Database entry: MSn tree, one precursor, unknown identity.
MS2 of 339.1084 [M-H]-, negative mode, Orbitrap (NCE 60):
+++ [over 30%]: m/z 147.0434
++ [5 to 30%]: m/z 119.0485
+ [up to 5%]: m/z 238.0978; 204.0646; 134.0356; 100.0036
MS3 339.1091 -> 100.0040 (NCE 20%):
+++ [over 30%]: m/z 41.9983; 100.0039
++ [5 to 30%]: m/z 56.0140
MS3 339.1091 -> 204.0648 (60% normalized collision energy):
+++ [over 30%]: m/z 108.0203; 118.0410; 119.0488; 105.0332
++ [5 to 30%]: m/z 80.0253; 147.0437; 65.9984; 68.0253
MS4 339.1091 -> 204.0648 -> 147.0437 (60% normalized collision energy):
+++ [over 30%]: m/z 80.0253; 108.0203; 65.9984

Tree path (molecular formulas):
C17H15N4O4- -(C14H13N3O)-> C3H2NO3-
C17H15N4O4- -(C8H7O2)-> C9H8N4O2- -(C2H3NO)-> C7H5N3O-
formula	C17H16N4O4
smiles	O=C(O)CNC(=O)c1c(=O)cc(CCc2ccccc2)n2[nH]cnc12
name	Enarodustat
